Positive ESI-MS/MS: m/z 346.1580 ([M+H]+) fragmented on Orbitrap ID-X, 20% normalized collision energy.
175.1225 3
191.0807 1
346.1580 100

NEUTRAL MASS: 345.1511
FORMULA: C18H23N3O2S
FRAGMENTS: 175.1225 C11H15N2+
RDBE: 9
SMILES: Cc1cccc(S(=O)(=O)NCC2CCN(c3ccccn3)CC2)c1
